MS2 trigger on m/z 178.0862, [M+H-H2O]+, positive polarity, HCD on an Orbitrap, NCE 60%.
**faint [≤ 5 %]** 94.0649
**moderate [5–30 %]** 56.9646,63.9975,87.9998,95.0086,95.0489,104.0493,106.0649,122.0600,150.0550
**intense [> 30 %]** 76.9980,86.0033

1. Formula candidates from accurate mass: C10H13NO3 (-0.3 ppm), C8H15F2NS (+0.8 ppm), C5H14ClN5O (+4.1 ppm)
2. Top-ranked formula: C10H13NO3
3. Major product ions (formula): 150.0550 C8H8NO2+; 122.0600 C7H8NO+; 106.0649 C7H8N+; 104.0493 C7H6N+; 94.0649 C6H8N+
4. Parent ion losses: C2H4 (ethylene) to 150.0550
5. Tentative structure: O=C(O)c1ccc(CN2CCCC2)o1
